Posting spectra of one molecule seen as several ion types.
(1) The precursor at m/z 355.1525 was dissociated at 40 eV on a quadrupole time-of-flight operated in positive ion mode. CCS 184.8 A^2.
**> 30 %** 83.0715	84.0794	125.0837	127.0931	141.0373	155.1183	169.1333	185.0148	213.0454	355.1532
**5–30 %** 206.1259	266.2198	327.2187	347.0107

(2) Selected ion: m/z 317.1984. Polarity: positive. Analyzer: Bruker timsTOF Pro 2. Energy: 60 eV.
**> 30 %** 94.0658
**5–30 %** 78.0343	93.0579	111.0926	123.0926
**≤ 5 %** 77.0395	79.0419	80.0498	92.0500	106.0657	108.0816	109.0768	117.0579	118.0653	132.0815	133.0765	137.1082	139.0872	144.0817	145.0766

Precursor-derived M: 316.1893 from 355.1525 as [M+K]+; 316.1911 from 317.1984 as [M+H]+.
1. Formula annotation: C17H24N4O2
2. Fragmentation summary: from the [M+K]+ precursor, 169.1333 C9H17N2O+, 155.1183 C8H15N2O+, 84.0794 C5H10N+, 83.0715 C5H9N+
3. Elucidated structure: Cc1nn(C)c(C)c1C1OCCC1NC(=O)C(C)n1cccc1
